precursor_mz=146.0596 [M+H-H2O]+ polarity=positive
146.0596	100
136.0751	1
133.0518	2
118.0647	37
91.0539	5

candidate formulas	C4H10ClN5 (+2.5 ppm), C9H9NO2 (-2.7 ppm)
formula	C9H9NO2
fragments	118.0647 C8H8N+, 91.0539 C7H7+
neutral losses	CO (carbon monoxide) to 118.0647
diagnostic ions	91.0539 = benzyl/tropylium
smiles	O=C(O)c1cccc2c1NCC2
instrument	Orbitrap ID-X
collision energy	NCE 20
